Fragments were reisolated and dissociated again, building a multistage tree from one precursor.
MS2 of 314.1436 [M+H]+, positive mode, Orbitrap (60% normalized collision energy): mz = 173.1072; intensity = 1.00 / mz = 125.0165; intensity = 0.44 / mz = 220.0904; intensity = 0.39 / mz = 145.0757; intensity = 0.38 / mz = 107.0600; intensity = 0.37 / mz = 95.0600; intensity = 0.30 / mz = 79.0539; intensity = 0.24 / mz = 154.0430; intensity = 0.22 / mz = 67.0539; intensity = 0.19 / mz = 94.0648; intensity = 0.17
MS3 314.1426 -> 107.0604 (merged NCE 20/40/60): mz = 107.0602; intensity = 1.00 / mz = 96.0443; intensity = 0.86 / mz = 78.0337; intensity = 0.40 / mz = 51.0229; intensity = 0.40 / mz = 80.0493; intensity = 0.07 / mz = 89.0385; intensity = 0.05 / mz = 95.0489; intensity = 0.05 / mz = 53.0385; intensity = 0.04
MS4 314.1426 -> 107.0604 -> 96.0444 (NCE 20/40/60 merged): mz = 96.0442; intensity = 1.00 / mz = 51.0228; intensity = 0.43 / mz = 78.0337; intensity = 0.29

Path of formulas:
C16H20N5S+ -(C10H13N3S)-> C6H7N2+
1. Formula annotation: C16H19N5S
2. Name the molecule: 2-[1-(5-cyclopropyl-1,3,4-thiadiazol-2-yl)-octahydropyrrolo[2,3-c]pyrrol-5-yl]pyridine
3. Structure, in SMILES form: c1ccc(N2CC3CCN(c4nnc(C5CC5)s4)C3C2)nc1
